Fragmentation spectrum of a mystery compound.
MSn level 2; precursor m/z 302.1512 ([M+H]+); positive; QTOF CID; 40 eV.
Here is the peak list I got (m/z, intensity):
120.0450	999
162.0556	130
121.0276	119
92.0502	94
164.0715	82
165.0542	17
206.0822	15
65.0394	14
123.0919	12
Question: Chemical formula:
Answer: C16H19N3O3
Question: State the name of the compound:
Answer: 2-(3,5-dimethyl-1H-pyrazol-1-yl)ethyl 4-acetamidobenzoate
Question: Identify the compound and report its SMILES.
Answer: CC(=O)Nc1ccc(C(=O)OCCn2nc(C)cc2C)cc1
